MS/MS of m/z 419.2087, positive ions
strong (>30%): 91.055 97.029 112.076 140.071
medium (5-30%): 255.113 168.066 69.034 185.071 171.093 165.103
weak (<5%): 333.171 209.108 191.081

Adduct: [M+H]+
Candidate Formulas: C24H26N4O3 (+2.2 ppm), C17H34F3N2O2PS (-3.9 ppm), C19H27ClN8O (+4.3 ppm), C16H33ClF2N4O2S (+8.0 ppm); 124 CHNOPSFCl formulas within 10 ppm
Formula: C24H26N4O3
Fragments: 255.113 C15H15N2O2+; 140.071 C7H10NO2+; 112.076 C6H10NO+; 97.029 C5H5O2+; 91.055 C7H7+
Diagnostic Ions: 91.055 = benzyl/tropylium
Smiles: CN(CC(=O)Nc1ccccc1)C(=O)C1CCOC1c1cnn(Cc2ccccc2)c1
Instrument: Bruker timsTOF Pro 2
Collision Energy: 40 eV
Ccs: 199.7
